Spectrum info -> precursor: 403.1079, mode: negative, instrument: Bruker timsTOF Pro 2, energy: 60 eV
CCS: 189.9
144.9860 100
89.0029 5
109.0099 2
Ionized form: [M+HCOO]-. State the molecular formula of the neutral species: C16H20ClFN2O4. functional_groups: amide; methoxy; benzene ring; pyrrolidine; aryl fluoride; aryl chloride. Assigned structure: CNC(=O)C1(COC)CCCN1C(=O)COc1ccc(Cl)c(F)c1.
